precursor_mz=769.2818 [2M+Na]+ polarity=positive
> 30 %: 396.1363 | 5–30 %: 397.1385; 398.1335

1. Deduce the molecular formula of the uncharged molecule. C19H23N3O3S
2. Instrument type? Bruker timsTOF Pro 2
3. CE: 40 eV
4. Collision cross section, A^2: 262.6
